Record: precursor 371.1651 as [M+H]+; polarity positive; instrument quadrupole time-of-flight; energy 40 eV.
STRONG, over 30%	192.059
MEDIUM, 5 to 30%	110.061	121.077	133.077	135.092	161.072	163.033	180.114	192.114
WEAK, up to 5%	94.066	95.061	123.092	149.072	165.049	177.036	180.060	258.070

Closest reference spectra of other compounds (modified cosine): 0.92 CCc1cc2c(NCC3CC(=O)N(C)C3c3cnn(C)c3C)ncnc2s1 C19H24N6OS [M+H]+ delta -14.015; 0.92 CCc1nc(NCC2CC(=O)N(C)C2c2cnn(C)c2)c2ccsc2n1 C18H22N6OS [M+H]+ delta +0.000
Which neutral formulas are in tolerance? C18H22N6OS (+0.7 ppm), C14H22N6O6 (-6.1 ppm), C22H24ClFN2 (-9.1 ppm), C19H27FO4S (-9.7 ppm); 84 CHNOPSFCl formulas within 10 ppm
Elemental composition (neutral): C18H22N6OS
Fragment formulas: 192.059 C9H10N3S+, 180.114 C9H14N3O+, 163.033 C8H7N2S+, 161.072 C9H9N2O+, 135.092 C8H11N2+, 133.077 C8H9N2+, 121.077 C7H9N2+, 110.061 C6H8NO+
Identify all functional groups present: lactam, thiophene, pyrazole, pyrimidine
Best-matching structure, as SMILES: CCc1cc2c(NCC3CC(=O)N(C)C3c3cnn(C)c3)ncnc2s1
